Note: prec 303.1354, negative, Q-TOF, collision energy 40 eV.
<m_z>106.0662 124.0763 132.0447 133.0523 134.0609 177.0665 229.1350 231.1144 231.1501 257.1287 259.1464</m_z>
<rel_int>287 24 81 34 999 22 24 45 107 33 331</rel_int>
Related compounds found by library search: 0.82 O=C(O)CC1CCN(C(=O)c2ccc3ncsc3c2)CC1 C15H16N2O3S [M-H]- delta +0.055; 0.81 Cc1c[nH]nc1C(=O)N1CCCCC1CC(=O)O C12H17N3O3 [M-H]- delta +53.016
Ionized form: [M-H]-
Give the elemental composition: C16H20N2O4
Assign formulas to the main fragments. 259.1464 C15H19N2O2-, 231.1501 C14H19N2O-, 134.0609 C8H8NO-, 132.0447 C8H6NO-, 106.0662 C7H8N-
Note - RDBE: 8
Molecular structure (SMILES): O=C(O)CC1CCN(C(=O)c2cc(C3CC3)[nH]c(=O)c2)CC1
